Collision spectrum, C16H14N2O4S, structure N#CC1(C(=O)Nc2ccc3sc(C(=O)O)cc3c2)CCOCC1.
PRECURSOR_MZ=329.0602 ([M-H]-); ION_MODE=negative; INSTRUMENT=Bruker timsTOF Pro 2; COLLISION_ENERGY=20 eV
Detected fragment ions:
x=110.060 y=227 C6H8NO-
x=174.002 y=999 C9H4NOS-
x=217.992 y=370 C10H4NO3S-
x=285.070 y=377 C15H13N2O2S-
x=329.060 y=716 C16H13N2O4S-
Collision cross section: 181.4
